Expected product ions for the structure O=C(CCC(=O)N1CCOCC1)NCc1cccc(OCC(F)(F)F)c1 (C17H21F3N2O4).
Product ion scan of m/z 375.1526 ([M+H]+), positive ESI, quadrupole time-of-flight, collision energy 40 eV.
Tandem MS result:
over 30%: [170.082 189.053 [C9H8F3O+]]
5 to 30%: [88.076 [C4H10NO+] 114.056 [C5H8NO2+] 142.087 [C7H12NO2+]]
